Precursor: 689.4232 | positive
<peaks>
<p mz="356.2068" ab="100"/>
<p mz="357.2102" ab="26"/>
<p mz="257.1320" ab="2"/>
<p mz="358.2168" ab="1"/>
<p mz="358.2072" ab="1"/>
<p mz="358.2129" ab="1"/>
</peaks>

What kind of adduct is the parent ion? [2M+Na]+. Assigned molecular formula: C17H27N5O2. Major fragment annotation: 356.2068 C17H27N5NaO2+. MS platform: Bruker timsTOF Pro 2. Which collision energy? 60 eV. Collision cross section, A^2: 255.9.
